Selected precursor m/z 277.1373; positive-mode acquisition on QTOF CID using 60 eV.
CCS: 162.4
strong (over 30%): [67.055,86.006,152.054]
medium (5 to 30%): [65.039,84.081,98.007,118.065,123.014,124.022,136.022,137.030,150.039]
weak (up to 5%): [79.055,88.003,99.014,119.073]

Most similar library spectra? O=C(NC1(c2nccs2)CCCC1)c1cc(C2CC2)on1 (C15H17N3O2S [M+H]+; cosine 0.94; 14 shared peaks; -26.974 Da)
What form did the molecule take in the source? [M+H]+
State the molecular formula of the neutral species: C15H20N2OS
Calculated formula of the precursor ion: C15H21N2OS+
Putative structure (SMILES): O=C(CC1C=CCC1)NC1(c2nccs2)CCCC1
